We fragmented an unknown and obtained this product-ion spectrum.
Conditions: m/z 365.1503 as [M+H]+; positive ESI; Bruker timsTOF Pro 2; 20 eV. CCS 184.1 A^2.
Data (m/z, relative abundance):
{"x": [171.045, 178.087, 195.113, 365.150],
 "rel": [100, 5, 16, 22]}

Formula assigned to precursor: C21H21N2O4+
Q: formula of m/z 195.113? C10H15N2O2+
Formula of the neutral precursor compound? C21H20N2O4
rdbe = 13
Which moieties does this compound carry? amide; phenol; benzene ring; piperidine; furan
Output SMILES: O=C(NC1CCN(C(=O)c2ccco2)CC1)c1cc2ccccc2cc1O
